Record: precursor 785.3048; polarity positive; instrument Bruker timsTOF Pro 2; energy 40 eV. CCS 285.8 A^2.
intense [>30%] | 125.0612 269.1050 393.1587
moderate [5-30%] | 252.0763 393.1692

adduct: [2M+H]+
formula: C21H20N4O4
precursor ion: C42H41N8O8+
fragments: 269.1050 C14H13N4O2+, 252.0763 C14H10N3O2+, 125.0612 C7H9O2+
smiles: COCC(NC(=O)c1cccc(-c2c[nH]c3nc(=O)n(C)c-3c2)c1)c1ccco1
